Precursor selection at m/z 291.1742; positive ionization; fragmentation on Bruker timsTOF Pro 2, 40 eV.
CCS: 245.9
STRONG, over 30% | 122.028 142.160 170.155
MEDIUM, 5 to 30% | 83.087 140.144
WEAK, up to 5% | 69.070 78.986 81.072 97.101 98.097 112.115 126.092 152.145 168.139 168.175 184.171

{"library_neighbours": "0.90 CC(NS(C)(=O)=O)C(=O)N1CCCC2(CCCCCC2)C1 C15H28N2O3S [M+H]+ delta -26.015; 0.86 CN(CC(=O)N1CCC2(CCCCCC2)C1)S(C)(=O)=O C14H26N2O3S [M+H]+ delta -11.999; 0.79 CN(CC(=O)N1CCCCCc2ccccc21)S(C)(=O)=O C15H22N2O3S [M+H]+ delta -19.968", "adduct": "[M+H]+", "formula": "C13H26N2O3S", "fragments": "170.155 C10H20NO+; 142.160 C9H20N+; 140.144 C9H18N+; 122.028 C3H8NO2S+; 83.087 C6H11+", "name": "N-[1-oxo-1-(4-propylazepan-1-yl)propan-2-yl]methanesulfonamide", "smiles": "CCCC1CCCN(C(=O)C(C)NS(C)(=O)=O)CC1"}
